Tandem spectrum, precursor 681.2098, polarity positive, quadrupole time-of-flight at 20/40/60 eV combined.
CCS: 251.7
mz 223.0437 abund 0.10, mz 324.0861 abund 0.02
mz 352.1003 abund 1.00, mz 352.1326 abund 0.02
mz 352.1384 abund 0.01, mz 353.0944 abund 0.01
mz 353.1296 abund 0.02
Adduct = [2M+Na]+
Neutral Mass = 329.1100
Formula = C13H14F3N5O2
Smiles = CC(O)CNC(=O)Nc1cn(-c2ccccc2C(F)(F)F)nn1
Name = 3-[(2R)-2-hydroxypropyl]-1-{1-[2-(trifluoromethyl)phenyl]-1H-1,2,3-triazol-4-yl}urea
